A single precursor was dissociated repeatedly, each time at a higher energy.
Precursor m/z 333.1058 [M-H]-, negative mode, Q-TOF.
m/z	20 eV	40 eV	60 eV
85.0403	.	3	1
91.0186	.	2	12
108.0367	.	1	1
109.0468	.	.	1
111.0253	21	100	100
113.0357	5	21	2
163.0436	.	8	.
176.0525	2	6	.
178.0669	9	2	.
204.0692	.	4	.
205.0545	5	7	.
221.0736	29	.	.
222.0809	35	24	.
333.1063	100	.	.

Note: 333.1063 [C17H15F2N2O3-] is the top peak at low CE, replaced by 111.0253 [C6H4FO-] once the energy is high.
Key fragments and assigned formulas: 222.0809 C11H11FN2O2-, 221.0736 C11H10FN2O2-, 113.0357 C4H5N2O2-, 111.0253 C6H4FO-, 91.0186 C6H3O-. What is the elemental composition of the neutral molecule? C17H16F2N2O3. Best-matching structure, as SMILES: CC(NC(=O)c1ccc(F)c(COc2ccc(F)cc2)c1)C(N)=O.
